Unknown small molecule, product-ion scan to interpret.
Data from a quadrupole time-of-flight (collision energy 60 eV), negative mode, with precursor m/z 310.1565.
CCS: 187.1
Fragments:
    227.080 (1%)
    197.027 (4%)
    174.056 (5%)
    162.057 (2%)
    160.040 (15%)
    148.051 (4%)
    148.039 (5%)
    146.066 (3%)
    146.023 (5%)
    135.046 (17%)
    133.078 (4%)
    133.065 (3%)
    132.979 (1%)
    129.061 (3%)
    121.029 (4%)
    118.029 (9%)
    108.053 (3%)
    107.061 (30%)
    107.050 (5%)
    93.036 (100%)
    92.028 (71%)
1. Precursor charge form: [M-H]-
2. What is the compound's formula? C18H21N3O2
3. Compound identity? 3-[2-methyl-4-(6-methylpyridin-2-yl)piperazine-1-carbonyl]phenol
4. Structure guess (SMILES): Cc1cccc(N2CCN(C(=O)c3cccc(O)c3)C(C)C2)n1
